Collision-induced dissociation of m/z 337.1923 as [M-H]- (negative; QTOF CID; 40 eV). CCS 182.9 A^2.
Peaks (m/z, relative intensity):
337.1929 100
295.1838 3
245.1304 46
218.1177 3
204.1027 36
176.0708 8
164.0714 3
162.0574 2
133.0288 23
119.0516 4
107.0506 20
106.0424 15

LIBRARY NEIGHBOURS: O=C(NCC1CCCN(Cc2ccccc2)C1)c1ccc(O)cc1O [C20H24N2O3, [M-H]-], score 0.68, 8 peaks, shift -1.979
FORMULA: C21H26N2O2
FRAGMENTS: 245.1304 C14H17N2O2-, 204.1027 C12H14NO2-, 133.0288 C8H5O2-, 107.0506 C7H7O-, 106.0424 C7H6O-
RDBE: 10
NAME: N-[(1-benzylpyrrolidin-3-yl)methyl]-2-(3-hydroxyphenyl)-N-methylacetamide
SMILES: CN(CC1CCN(Cc2ccccc2)C1)C(=O)Cc1cccc(O)c1
